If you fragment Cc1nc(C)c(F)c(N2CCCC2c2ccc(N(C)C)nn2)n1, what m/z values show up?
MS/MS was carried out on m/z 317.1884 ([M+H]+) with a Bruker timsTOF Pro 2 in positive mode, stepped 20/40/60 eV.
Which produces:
106.066:5 131.062:8[C8H7N2+] 133.078:14[C8H9N2+] 160.088:10[C9H10N3+] 161.096:19 174.104:6[C10H12N3+] 176.119:100[C10H14N3+] 256.157:22[C14H18N5+] 269.152:31[C14H17N6+] 297.183:40[C16H21N6+] 317.189:32[C16H22FN6+]
